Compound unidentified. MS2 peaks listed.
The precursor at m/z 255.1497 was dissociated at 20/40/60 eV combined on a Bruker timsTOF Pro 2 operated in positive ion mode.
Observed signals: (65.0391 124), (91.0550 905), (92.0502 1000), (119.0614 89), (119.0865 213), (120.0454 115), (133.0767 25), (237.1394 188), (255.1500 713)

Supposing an [M+H]+ ion, M works out to 255.1497 - 1.0073 = 254.1424 Da.
Only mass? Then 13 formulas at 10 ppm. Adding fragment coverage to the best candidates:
C16H18N2O +2.0 ppm, 100%
C13H19FN2O2 -2.5 ppm, 100%
C9H15FN8 +8.1 ppm, 93%
Rather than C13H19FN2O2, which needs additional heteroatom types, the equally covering C16H18N2O is selected (+2.0 ppm, RDBE 9).
Top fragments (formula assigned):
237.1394 C16H17N2+, loss of water (H2O)
120.0454 C7H6NO+, loss of C9H13N
119.0865 C9H11+, loss of C7H8N2O
119.0614 C7H7N2+, loss of C9H12O
92.0502 C6H6N+, loss of C10H13NO
91.0550 C7H7+, loss of C9H12N2O; benzyl/tropylium
Fragmentation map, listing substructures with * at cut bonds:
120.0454 *C(=O)c1cccc(C)n1
119.0865 *CCCc1ccccc1
92.0502 *c1cccc(C)n1
91.0550 *Cc1ccccc1
Pretty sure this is O=C(NCCCc1ccccc1)c1cccc(C)n1 - formula checks out as C16H18N2O.
